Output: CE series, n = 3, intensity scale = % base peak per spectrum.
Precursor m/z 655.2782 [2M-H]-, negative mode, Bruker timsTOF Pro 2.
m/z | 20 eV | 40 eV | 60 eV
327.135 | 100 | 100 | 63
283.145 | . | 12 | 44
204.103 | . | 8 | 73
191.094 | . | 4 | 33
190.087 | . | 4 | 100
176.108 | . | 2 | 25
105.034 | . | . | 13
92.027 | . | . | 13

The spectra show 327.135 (C18H19N2O4-) as the strongest signal at low energy, with 190.087 (C11H12NO2-) taking its place at high energy.
1. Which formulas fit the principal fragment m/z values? 327.135 C18H19N2O4-; 283.145 C17H19N2O2-; 204.103 C12H14NO2-; 190.087 C11H12NO2-; 176.108 C11H14NO-; 105.034 C7H5O-
2. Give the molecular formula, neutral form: C18H20N2O4
3. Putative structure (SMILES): CC(C)C(NC(=O)c1cccc(OCc2cccnc2)c1)C(=O)O
